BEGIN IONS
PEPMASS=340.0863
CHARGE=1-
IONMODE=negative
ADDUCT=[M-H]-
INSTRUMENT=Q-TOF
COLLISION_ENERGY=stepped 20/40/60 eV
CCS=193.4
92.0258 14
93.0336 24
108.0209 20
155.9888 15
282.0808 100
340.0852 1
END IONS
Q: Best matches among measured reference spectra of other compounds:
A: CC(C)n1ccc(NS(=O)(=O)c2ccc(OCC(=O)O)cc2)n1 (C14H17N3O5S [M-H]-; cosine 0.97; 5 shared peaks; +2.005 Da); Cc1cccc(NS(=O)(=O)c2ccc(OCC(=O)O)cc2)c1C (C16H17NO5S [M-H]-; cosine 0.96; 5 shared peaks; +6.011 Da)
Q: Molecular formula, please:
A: C15H19NO6S
Q: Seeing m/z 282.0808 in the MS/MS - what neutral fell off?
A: C2H2O2
Q: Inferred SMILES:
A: C12(NS(=O)(=O)c3ccc(OCC(=O)O)cc3)CC1COC2(C)C
